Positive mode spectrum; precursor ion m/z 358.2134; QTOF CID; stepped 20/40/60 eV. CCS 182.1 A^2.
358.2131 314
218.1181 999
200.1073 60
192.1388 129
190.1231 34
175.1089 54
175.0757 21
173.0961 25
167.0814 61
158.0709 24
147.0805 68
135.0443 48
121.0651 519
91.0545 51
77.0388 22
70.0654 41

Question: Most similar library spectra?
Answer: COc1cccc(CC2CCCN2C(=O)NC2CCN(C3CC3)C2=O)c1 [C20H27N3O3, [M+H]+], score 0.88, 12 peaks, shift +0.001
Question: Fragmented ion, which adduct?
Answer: [M+H]+
Question: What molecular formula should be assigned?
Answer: C20H27N3O3
Question: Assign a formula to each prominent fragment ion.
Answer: 218.1181 C13H16NO2+; 192.1388 C12H18NO+; 167.0814 C8H11N2O2+; 147.0805 C10H11O+; 121.0651 C8H9O+
Question: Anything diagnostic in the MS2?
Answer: 121.0651 = methoxybenzyl; 91.0545 = benzyl/tropylium; 77.0388 = phenyl; 70.0654 = pyrrolinium (proline/pyrrolidine immonium)
Question: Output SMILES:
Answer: COc1ccc(CC2CCCN2C(=O)NC2CCN(C3CC3)C2=O)cc1
